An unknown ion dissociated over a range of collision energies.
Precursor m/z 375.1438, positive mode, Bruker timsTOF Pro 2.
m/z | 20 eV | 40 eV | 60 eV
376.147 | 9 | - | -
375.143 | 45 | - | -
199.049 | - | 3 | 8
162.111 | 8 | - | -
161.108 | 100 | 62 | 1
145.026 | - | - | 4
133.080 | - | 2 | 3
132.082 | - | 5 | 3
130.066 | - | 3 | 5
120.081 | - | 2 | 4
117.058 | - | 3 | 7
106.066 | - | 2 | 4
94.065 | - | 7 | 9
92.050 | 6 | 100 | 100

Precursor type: [M+H]+. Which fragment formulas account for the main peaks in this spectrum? 92.050 C6H6N+. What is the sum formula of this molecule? C19H17F3N4O. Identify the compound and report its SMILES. FC(F)(F)c1ccc(-c2noc(CN(Cc3cccnc3)C3CC3)n2)cc1. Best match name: N-[(pyridin-3-yl)methyl]-N-({3-[4-(trifluoromethyl)phenyl]-1,2,4-oxadiazol-5-yl}methyl)cyclopropanamine.
